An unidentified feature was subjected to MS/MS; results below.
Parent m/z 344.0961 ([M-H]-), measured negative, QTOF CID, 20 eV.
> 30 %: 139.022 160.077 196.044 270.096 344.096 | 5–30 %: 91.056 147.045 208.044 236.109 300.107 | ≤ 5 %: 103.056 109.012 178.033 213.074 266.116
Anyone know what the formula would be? C18H19NO4S
Report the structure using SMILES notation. CN(C(=O)c1cc2c(s1)CCOC2)C(Cc1ccccc1)C(=O)O
